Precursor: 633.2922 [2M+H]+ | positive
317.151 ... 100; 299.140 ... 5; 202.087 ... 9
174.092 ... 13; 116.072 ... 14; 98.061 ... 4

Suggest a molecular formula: C17H20N2O4. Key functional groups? carboxylic acid; amide; lactam; benzene ring; pyrrolidine. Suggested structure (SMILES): O=C(O)C1CCN(C(=O)Cc2ccc(N3CCCC3=O)cc2)C1. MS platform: Bruker timsTOF Pro 2. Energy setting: stepped 20/40/60 eV. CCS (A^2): 233.2.
